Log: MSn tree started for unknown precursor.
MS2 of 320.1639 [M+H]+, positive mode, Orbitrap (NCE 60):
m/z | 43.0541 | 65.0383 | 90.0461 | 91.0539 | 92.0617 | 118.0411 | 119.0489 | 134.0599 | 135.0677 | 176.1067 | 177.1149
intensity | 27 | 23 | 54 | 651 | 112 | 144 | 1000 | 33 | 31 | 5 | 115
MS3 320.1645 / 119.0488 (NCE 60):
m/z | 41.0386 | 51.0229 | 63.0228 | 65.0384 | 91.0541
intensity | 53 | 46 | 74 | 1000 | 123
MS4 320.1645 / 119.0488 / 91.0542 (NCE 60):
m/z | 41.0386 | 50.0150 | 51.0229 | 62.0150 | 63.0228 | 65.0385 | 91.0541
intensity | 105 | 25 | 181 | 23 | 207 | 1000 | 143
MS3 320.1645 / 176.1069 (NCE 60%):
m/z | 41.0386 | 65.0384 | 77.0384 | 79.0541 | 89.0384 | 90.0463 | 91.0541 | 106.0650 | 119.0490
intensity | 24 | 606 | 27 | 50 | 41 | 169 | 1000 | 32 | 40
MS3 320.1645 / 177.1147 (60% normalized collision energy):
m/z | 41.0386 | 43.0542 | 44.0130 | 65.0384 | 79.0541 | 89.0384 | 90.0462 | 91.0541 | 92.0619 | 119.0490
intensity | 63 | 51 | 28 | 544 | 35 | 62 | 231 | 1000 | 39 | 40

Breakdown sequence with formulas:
C21H22NO2+, minus C13H15NO gives C8H7O+, minus CO gives C7H7+
C21H22NO2+, minus C10H8O gives C11H14NO+
C21H22NO2+, minus C10H7O gives C11H15NO+
So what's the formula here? C21H21NO2. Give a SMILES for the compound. CCCNC(=O)c1cccc(COc2ccc3ccccc3c2)c1.
